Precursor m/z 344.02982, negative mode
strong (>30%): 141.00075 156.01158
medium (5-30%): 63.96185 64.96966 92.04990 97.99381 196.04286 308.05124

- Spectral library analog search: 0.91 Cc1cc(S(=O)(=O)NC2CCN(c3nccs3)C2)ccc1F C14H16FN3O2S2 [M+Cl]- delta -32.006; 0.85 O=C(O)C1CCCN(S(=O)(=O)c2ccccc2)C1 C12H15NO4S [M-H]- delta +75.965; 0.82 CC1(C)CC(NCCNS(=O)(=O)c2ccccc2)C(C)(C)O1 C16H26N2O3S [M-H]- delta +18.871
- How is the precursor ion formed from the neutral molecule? [M+Cl]-
- Molecular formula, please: C13H15N3O2S2
- Count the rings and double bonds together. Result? 8
- Connectivity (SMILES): O=S(=O)(NC1CCN(c2nccs2)C1)c1ccccc1
- Instrument: Orbitrap ID-X
- Collision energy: NCE 60%
